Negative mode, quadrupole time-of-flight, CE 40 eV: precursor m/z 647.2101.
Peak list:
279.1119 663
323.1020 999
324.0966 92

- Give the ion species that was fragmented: [2M-H]-
- Elemental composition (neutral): C16H15F3N2O2
- Annotate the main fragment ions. 279.1119 C15H14F3N2-
- Please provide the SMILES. CC1(C(=O)O)CCN(c2ccnc3cc(C(F)(F)F)ccc23)C1
- Best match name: 3-methyl-1-[7-(trifluoromethyl)quinolin-4-yl]pyrrolidine-3-carboxylic acid
